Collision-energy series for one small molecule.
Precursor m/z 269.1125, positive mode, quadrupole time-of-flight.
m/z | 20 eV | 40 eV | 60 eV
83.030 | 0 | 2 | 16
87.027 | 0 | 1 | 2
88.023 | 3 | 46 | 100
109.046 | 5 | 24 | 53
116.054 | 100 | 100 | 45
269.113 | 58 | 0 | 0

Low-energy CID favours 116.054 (C5H10NS+), whereas high-energy CID favours 88.023 (C3H6NS+).
1. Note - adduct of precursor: [M+H]+
2. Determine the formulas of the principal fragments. 116.054 C5H10NS+; 109.046 C7H6F+; 88.023 C3H6NS+
3. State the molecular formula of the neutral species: C13H17FN2OS
4. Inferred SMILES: C(NC(=O)CN1CCSCC1)c1ccc(F)cc1
